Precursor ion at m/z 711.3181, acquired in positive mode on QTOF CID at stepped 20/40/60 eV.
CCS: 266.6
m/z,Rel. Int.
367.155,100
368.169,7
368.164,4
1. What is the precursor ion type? [2M+Na]+
2. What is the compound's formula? C18H21FN4O2
